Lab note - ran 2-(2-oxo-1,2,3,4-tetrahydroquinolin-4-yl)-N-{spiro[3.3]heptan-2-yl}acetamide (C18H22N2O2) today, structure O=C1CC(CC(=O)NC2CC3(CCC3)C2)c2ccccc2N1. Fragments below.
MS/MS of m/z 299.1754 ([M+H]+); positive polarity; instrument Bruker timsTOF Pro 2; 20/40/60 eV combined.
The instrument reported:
95.0864	43	C7H11+
101.0395	29	C8H5+
128.0504	451	C9H6N+
146.0609	999	C9H8NO+
154.1232	79	C9H16NO+
205.0983	26	C11H13N2O2+
299.1765	67	C18H23N2O2+
